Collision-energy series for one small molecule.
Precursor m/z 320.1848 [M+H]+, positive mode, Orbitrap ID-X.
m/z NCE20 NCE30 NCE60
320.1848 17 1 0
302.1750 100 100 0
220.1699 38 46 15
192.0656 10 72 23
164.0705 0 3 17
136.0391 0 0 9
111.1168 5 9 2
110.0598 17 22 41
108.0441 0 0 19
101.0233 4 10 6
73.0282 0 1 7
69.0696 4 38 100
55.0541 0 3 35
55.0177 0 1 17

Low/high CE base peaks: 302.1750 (C18H24NO3+) / 69.0696 (C5H9+).
Q: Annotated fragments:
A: 302.1750 C18H24NO3+; 220.1699 C14H22NO+; 192.0656 C10H10NO3+; 164.0705 C9H10NO2+; 110.0598 C6H8NO+; 108.0441 C6H6NO+; 101.0233 C4H5O3+; 69.0696 C5H9+
Q: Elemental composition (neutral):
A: C18H25NO4
Q: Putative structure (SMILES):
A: O=C(O)CCC(=O)Nc1ccc(OCCC2CCCCC2)cc1
